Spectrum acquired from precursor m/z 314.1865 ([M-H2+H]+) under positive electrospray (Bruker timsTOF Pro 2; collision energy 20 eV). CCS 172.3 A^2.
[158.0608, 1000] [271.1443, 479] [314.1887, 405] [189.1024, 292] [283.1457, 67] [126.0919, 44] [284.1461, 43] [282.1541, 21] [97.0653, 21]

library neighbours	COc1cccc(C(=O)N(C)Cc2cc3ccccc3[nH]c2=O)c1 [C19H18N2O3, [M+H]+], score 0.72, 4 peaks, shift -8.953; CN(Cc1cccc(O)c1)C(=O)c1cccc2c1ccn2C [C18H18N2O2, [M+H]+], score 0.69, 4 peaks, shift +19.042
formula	C18H25N3O2
fragments	271.1443 C16H19N2O2+, 189.1024 C11H13N2O+, 158.0608 C10H8NO+
groups	amide, tertiary amine, benzene ring, indole
smiles	CN(C)C1(CNC(=O)c2cccc3c2ccn3C)CCOCC1
